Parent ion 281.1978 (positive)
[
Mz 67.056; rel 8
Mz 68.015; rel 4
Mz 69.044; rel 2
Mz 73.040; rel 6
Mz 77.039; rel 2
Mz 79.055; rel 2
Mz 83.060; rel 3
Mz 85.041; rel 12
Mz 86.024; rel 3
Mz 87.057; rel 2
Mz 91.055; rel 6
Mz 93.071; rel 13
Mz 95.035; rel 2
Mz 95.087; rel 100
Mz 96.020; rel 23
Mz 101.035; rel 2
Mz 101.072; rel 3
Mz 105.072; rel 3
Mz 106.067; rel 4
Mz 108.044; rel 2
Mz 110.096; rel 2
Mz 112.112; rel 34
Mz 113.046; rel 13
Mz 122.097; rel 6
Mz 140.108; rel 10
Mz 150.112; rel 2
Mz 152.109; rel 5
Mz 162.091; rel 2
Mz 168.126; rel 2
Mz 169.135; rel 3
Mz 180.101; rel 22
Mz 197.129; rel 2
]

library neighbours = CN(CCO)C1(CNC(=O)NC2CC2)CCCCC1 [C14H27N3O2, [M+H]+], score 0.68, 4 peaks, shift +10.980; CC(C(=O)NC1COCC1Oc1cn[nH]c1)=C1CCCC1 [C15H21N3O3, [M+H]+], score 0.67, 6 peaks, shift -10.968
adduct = [M+H]+
neutral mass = 280.1899
formula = C14H24N4O2
smiles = CC(C)(C)n1cc(C(=O)NC(CO)C2CCCC2)nn1
instrument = Bruker timsTOF Pro 2
collision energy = 40 eV
ccs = 173.1
